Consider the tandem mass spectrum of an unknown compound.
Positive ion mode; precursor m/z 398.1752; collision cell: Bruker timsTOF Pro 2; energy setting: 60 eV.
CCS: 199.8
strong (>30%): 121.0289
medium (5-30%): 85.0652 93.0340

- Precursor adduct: [M+H]+
- Neutral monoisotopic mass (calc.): 397.1671
- Precursor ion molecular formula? C18H28N3O5S+
- Annotate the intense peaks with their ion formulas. 121.0289 C7H5O2+, 93.0340 C6H5O+, 85.0652 C5H9O+
- Interpret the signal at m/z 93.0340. C6H5O+
- Which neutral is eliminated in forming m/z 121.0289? C11H23N3O3S
- Based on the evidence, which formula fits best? C18H27N3O5S
- Double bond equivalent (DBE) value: 7
- Substructures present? amide, sulfonamide, benzene ring, piperazine
- Canonical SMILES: CN(C)S(=O)(=O)N1CCN(C(=O)c2ccc(OCC3CCCO3)cc2)CC1
